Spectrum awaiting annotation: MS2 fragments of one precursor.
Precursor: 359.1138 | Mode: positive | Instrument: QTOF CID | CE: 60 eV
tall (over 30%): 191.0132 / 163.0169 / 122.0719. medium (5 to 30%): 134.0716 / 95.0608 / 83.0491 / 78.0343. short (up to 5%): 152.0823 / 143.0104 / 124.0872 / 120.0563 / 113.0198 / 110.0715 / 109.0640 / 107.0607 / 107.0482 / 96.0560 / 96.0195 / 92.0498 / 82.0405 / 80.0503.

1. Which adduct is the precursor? [M+H]+
2. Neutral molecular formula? C15H14F4N4O2
3. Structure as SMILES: O=C(NCC1CCOC1c1ncn[nH]1)c1ccc(F)c(C(F)(F)F)c1
4. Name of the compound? 4-fluoro-N-{[(2S,3S)-2-(1H-1,2,4-triazol-5-yl)oxolan-3-yl]methyl}-3-(trifluoromethyl)benzamide
